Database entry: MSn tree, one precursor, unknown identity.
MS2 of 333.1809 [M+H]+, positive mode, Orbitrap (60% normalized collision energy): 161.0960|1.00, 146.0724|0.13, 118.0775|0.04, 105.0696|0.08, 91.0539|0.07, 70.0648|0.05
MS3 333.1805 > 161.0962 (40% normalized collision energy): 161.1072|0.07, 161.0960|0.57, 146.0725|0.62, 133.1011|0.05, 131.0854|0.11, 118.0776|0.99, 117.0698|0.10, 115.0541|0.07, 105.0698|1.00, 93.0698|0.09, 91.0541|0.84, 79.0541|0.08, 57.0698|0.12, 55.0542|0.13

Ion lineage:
C18H25N2O4+ -(C7H12N2O3)-> C11H13O+
Top-ranked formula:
C18H24N2O4
What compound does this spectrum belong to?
2-{2-[(4-tert-butylphenyl)formamido]acetamido}-2-cyclopropylacetic acid
Structure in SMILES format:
CC(C)(C)c1ccc(C(=O)NCC(=O)NC(C(=O)O)C2CC2)cc1
